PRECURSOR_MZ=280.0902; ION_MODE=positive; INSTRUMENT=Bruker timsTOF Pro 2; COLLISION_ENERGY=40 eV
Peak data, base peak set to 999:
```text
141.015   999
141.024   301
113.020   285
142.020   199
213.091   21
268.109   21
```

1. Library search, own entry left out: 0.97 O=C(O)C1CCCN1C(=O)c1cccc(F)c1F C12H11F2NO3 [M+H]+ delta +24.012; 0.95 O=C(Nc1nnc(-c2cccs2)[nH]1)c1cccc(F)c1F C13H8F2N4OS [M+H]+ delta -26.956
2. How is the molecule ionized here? [M+H]+
3. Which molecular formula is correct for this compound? C13H11F2N3O2
4. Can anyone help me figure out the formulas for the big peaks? 141.015 C7H3F2O+, 113.020 C6H3F2+
5. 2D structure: O=C(NCc1nc(C2CC2)no1)c1cccc(F)c1F
